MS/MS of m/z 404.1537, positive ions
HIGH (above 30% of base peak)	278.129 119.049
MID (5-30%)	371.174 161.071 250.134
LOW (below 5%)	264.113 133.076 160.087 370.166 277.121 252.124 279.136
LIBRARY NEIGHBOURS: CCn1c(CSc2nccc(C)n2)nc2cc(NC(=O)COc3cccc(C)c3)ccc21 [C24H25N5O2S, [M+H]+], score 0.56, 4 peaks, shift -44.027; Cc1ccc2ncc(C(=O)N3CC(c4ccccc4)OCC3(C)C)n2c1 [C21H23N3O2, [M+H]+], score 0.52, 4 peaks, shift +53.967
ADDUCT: [M+H]+
NEUTRAL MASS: 403.1467
CANDIDATE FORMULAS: C22H21N5OS (-0.6 ppm), C15H23F5N3O2P (+4.0 ppm), C19H19F6N3 (-4.7 ppm), C16H26ClN5O3S (+4.8 ppm); 63 CHNOPSFCl formulas within 5 ppm
FORMULA: C22H21N5OS
PRECURSOR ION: C22H22N5OS+
GROUPS: amide; thioether; benzene ring; imidazole; pyrimidine
SMILES: Cc1ccc(C(=O)Nc2ccc3c(c2)nc(CSc2nccc(C)n2)n3C)cc1
INSTRUMENT: Orbitrap ID-X
COLLISION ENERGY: NCE 45%
